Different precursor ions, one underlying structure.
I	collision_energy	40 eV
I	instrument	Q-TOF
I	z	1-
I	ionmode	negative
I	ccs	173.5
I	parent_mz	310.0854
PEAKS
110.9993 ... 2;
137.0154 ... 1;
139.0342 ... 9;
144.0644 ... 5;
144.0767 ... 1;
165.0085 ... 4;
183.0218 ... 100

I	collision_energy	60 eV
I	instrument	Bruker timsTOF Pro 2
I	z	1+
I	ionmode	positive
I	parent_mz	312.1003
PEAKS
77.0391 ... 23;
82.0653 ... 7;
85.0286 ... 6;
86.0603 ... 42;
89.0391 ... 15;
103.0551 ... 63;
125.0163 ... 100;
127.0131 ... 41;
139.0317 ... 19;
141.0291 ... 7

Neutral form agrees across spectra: 311.0927 from 310.0854 as [M-H]-, 311.0930 from 312.1003 as [M+H]+.
What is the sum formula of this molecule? C15H18ClNO4. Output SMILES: O=C(O)CC1CN(C(=O)CCc2ccc(Cl)cc2)CCO1.
